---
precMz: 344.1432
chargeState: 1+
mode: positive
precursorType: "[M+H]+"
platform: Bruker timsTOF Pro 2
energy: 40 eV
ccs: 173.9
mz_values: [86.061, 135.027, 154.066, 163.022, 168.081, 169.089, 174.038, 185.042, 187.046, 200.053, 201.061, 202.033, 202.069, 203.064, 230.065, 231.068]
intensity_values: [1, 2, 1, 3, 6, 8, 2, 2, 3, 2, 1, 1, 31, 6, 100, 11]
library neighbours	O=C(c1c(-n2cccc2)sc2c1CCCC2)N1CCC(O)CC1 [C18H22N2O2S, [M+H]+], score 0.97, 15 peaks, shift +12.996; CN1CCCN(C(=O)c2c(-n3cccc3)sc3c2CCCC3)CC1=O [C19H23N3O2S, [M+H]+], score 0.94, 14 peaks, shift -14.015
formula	C18H21N3O2S
fragments	230.065 C13H12NOS+, 203.064 C11H11N2S+, 202.069 C12H12NS+
smiles	O=C1CCN(C(=O)c2c(-n3cccc3)sc3c2CCCC3)CCN1
